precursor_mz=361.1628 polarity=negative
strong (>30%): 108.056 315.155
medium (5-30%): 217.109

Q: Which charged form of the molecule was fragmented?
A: [M+HCOO]-
Q: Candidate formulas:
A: C15H20N6O2 (-0.6 ppm), C12H24ClF3N4 (+1.4 ppm), C20H22F2O (+2.3 ppm), C10H23F3N6S (-3.5 ppm), C14H24N2O6 (+3.7 ppm); 15 CHNOPSFCl formulas within 5 ppm
Q: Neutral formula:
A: C15H20N6O2
Q: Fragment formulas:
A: 217.109 C11H13N4O-; 108.056 C5H6N3-
Q: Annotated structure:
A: Cc1ncc(NC(=O)NC2CCCC2Oc2cnn(C)c2)cn1
Q: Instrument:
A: Orbitrap ID-X
Q: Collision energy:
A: NCE 20%
